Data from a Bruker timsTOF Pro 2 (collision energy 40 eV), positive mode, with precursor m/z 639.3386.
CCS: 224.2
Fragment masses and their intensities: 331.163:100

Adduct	[2M+Na]+
Formula	C17H20N6
Fragments	331.163 C17H20N6Na+
